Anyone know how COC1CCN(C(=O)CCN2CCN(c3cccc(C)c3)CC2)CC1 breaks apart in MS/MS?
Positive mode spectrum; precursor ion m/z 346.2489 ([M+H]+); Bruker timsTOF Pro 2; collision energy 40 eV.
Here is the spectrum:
**30-100%** 146.097 [C10H12N+] 189.139 [C12H17N2+]
**5-30%** 70.065 [C4H8N+] 118.066 [C8H8N+] 174.116 [C11H14N2+]
**0-5%** 170.118 [C9H16NO2+]
CCS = 196.1
